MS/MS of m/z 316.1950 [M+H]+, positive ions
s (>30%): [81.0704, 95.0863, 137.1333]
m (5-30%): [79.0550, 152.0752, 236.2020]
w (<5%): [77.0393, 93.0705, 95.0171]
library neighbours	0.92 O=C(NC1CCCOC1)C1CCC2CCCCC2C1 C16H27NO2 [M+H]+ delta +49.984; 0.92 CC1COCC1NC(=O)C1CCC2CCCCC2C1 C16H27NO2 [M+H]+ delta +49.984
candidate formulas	C16H27ClFN3 (-0.1 ppm), C16H29NO3S (+2.9 ppm), C13H28ClF2N3O (-3.7 ppm), C8H26ClN9O2 (-6.6 ppm), C13H25N5O4 (-9.3 ppm); 14 CHNOPSFCl formulas within 10 ppm
formula	C16H29NO3S
fragments	137.1333 C10H17+, 95.0863 C7H11+, 81.0704 C6H9+
smiles	CC(CS(C)(=O)=O)N(C)C(=O)C1CCCC2CCCCC21
name	N-(1-methanesulfonylpropan-2-yl)-N-methyl-decahydronaphthalene-1-carboxamide
instrument	Bruker timsTOF Pro 2
collision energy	40 eV
